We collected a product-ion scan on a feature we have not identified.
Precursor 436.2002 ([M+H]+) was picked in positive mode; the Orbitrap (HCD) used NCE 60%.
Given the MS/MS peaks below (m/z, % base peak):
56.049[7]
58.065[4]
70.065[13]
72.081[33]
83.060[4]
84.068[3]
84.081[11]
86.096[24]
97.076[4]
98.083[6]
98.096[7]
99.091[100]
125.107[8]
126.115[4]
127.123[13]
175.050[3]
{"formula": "C20H29N5O4S", "name": "1-({2-METHYL-5-[4-(PYRROLIDINE-1-CARBONYL)-1H-PYRAZOL-5-YL]FURAN-3-YL}SULFONYL)-4-PROPYLPIPERAZINE", "smiles": "CCCN1CCN(S(=O)(=O)c2cc(-c3[nH]ncc3C(=O)N3CCCC3)oc2C)CC1"}
